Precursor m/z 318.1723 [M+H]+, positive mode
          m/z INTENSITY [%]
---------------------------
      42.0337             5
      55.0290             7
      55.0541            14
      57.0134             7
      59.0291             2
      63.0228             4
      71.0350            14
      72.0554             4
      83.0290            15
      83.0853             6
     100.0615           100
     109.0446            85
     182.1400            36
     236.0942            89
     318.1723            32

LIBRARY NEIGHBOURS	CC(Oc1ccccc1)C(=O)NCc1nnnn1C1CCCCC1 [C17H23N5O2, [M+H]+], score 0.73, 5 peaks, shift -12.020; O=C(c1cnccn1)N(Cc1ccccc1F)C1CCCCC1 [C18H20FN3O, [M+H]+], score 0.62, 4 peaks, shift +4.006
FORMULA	C16H20FN5O
FRAGMENTS	236.0942 C10H11FN5O+; 182.1400 C8H16N5+; 109.0446 C7H6F+; 100.0615 C2H6N5+; 83.0853 C6H11+; 71.0350 CH3N4+; 55.0541 C4H7+; 42.0337 C2H4N+
GROUPS	amide, benzene ring, aryl fluoride
SMILES	O=C(Cc1ccc(F)cc1)NCc1nnnn1C1CCCCC1
INSTRUMENT	Orbitrap ID-X, MSn scans merged into one pseudo-MS2
COLLISION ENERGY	merged NCE 15/20/40/60
